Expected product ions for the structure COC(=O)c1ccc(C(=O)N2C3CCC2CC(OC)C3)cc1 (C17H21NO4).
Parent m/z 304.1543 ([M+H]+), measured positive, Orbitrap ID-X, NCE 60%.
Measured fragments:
45.033(4)
60.044(4)
67.054(11)
68.049(67)
73.064(3)
81.069(5)
91.054(27)
93.069(16)
95.049(9)
103.017(6)
108.080(5)
123.080(10)
135.044(9)
153.054(5)
162.054(3)
163.038(100)
